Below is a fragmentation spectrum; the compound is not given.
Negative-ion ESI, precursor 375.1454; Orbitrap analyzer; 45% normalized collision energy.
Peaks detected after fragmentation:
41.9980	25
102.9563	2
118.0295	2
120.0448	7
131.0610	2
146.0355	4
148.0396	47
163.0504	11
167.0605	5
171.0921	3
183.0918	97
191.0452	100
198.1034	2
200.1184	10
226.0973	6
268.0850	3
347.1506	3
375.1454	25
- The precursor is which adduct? [M-H]-
- Provide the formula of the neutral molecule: C21H20N4O3
- Structural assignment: O=C1COc2ccc(C(=O)N3CCCCC3c3nc4ccccc4[nH]3)cc2N1
